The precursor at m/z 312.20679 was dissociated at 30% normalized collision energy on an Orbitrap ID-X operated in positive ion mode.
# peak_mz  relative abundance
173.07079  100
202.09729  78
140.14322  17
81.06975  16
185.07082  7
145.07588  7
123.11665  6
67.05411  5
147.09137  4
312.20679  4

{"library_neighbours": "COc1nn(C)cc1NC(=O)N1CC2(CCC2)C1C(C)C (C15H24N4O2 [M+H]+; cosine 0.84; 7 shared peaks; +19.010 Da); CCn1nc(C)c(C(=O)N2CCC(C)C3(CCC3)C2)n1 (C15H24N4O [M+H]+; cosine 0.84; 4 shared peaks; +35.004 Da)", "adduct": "[M+H]+", "formula": "C19H25N3O", "rdbe": "9", "smiles": "Cn1ccc2ccc(NC(=O)N3CC4CCCCCCC43)cc21"}
